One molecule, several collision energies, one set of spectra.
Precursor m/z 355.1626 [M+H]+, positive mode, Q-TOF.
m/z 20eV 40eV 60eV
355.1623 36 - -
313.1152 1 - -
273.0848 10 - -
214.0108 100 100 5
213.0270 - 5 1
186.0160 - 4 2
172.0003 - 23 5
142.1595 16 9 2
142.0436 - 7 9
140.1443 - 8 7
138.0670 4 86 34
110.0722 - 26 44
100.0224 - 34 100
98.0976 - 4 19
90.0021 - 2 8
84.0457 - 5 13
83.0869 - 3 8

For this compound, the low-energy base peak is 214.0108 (C7H8N3OS2+) and the high-energy base peak is 100.0224 (C4H6NS+).
{"fragments": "273.0848 C10H17N4OS2+, 214.0108 C7H8N3OS2+, 172.0003 C5H6N3S2+, 142.1595 C9H20N+, 100.0224 C4H6NS+, 98.0976 C6H12N+, 84.0457 C4H6NO+", "formula": "C16H26N4OS2", "smiles": "C1CC1Nc1nnc(SCC(=O)N(C(C)C)C2CCCCC2)s1"}
